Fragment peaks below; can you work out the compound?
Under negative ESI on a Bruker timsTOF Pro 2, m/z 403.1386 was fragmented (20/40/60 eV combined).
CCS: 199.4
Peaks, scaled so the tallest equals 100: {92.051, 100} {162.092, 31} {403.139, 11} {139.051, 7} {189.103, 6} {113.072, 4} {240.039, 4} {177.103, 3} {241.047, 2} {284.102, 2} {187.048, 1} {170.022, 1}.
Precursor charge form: [M-H]-
Mass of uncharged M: 404.1460
What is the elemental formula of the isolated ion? C20H18F3N4O2-
Which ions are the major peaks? 189.103 C11H13N2O-, 162.092 C10H12NO-, 92.051 C6H6N-
Ion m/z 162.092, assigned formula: C10H12NO-
Assign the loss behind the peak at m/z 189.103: C9H5F3N2O
State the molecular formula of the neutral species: C20H19F3N4O2
Calc. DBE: 12
Functional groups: amide, secondary amine, benzene ring, trifluoromethyl
Which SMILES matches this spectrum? o1nc(-c2cccc(C(F)(F)F)c2)nc1CNC(C)(C)C(=O)Nc1ccccc1
